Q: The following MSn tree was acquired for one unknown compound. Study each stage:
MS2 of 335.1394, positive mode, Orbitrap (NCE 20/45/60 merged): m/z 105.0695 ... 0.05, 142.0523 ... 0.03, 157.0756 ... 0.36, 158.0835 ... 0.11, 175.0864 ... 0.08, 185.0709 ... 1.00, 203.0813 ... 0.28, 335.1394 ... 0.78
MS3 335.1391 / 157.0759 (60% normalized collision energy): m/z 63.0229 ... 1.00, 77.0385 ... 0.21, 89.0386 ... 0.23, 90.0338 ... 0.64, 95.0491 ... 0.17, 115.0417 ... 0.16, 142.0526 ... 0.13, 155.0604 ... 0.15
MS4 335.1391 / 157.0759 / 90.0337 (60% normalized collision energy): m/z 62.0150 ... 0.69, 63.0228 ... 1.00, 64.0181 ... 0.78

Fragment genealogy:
C20H19N2O3+, minus C10H10O3 gives C10H9N2+
ADDUCT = [M+H]+
FORMULA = C20H18N2O3
SMILES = Cc1ccc(C(=O)COC(=O)c2ccc3nc(C)c(C)nc3c2)cc1
NAME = 2-(4-methylphenyl)-2-oxoethyl 2,3-dimethyl-6-quinoxalinecarboxylate
